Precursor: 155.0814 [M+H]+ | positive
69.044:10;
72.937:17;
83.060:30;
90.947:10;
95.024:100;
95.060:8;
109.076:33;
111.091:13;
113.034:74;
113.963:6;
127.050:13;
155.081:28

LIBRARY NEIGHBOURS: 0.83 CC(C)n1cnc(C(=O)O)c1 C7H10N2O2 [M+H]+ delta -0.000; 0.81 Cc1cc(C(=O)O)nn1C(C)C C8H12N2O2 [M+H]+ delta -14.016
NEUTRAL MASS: 154.0742
CANDIDATE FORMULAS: C7H10N2O2 (-0.7 ppm)
FORMULA: C7H10N2O2
NEUTRAL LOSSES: C2H4 (ethylene) to 127.050; C3H6 (propene) to 113.034; CO2 (carbon dioxide) to 111.091; CH2O2 (formic acid (or H2O + CO)) to 109.076
SMILES: CC(C)n1nccc1C(=O)O
NAME: 1-isopropyl-1h-pyrazole-5-carboxylic acid
INSTRUMENT: Orbitrap ID-X
COLLISION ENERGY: NCE 30
